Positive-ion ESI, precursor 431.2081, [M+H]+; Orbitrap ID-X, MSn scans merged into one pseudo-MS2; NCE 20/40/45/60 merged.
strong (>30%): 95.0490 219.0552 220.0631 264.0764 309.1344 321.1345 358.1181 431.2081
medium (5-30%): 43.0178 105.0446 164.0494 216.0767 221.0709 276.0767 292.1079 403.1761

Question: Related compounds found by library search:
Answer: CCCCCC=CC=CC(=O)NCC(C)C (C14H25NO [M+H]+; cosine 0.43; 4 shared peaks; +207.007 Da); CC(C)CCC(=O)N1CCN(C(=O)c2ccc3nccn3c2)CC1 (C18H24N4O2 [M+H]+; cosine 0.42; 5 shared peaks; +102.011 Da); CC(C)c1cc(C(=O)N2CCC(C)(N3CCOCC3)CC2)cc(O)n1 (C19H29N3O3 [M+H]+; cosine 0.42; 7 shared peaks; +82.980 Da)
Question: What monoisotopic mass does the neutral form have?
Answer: 430.2005
Question: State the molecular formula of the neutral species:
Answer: C25H26N4O3
Question: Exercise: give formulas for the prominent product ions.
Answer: 358.1181 C21H16N3O3+, 264.0764 C15H10N3O2+, 219.0552 C14H7N2O+
Question: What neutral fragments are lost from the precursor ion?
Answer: C4H11N (diethylamine) to 358.1181
Question: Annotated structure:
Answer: CCN(CC)c1nc2cc(C(=O)NCc3ccc(C)o3)ccc2c(=O)n1-c1ccccc1
